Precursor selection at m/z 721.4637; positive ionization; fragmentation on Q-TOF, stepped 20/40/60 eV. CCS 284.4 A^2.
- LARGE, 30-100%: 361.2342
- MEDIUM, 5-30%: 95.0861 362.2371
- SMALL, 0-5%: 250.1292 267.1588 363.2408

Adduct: [2M+H]+
Neutral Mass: 360.2274
Formula: C18H28N6O2
Precursor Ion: C36H57N12O4+
Rdbe: 8
Smiles: CN(Cc1cc(=O)[nH]c(N)n1)C1CCN(C(=O)NC(C2CC2)C2CC2)C1
